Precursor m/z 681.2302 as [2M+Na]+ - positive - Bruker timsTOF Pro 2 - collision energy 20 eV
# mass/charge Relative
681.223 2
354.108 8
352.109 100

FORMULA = C17H19N3O2S
RDBE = 10
